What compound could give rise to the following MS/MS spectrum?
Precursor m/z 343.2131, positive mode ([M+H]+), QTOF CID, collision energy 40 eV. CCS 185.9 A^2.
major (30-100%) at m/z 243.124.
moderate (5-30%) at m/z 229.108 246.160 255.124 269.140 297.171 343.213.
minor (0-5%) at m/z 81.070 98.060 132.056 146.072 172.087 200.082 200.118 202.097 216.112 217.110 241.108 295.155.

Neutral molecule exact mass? 342.2056. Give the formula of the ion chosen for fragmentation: C19H27N4O2+. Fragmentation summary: 297.171 C17H21N4O+; 269.140 C15H17N4O+; 255.124 C14H15N4O+; 243.124 C13H15N4O+; 229.108 C12H13N4O+. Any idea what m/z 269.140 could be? C15H17N4O+. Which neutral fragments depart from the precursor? C2H6O (ethanol) to 297.171. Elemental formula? C19H26N4O2. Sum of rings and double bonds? 9. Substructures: aniline nitrogen, pyridine, piperidine, pyrimidine. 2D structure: CCOCC1CCCN(c2ccc(-c3nc(C)c(C)c(=O)[nH]3)cn2)C1.
